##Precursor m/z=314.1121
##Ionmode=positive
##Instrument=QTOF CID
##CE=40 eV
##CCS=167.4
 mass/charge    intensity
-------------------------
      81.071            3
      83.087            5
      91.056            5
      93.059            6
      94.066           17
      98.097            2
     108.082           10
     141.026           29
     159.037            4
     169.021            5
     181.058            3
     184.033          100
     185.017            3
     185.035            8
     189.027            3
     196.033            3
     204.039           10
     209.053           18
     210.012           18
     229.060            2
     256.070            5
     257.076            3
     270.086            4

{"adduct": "[M+H]+", "neutral_mass": "313.1038", "candidate_formulas": "C9H12FN9O3 (+0.4 ppm), C14H14F3N3O2 (+3.2 ppm), C12H11N9O2 (+4.0 ppm); 47 CHNOPSFCl formulas within 10 ppm", "formula": "C14H14F3N3O2", "smiles": "CC(Cc1nc(-c2ccc(C(F)(F)F)[nH]c2=O)no1)C1CC1", "name": "3-[5-(2-cyclopropylpropyl)-1,2,4-oxadiazol-3-yl]-6-(trifluoromethyl)-1,2-dihydropyridin-2-one"}
